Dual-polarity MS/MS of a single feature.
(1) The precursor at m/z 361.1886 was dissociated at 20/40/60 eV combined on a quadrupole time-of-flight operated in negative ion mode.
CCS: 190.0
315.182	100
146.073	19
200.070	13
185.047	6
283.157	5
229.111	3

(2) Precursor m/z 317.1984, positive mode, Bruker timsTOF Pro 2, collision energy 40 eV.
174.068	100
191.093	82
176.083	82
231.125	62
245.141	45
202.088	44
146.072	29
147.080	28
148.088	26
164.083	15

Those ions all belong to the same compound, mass 316.1904 from 361.1886 as [M+HCOO]-; 316.1911 from 317.1984 as [M+H]+.
Formula	C17H24N4O2
Fragments	from the [M+H]+ precursor, 245.141 C13H17N4O+, 231.125 C12H15N4O+, 191.093 C9H11N4O+, 176.083 C9H10N3O+, 174.068 C9H8N3O+
Name	N-(3-methoxy-2,2,4-trimethylcyclobutyl)-1,3-dimethyl-1H-pyrazolo[3,4-b]pyridine-5-carboxamide
Smiles	COC1C(C)C(NC(=O)c2cnc3c(c2)c(C)nn3C)C1(C)C
